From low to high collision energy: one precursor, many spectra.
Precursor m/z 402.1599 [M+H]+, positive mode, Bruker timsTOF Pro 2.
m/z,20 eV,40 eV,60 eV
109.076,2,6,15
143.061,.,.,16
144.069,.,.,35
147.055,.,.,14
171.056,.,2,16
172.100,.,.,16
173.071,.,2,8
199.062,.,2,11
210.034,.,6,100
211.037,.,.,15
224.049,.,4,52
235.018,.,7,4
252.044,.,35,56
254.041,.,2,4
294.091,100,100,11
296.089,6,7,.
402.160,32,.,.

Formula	C19H23N5O3S
Smiles	CCCn1c(CCC(=O)Nc2ccc(C)cn2)nc2cc(S(N)(=O)=O)ccc21
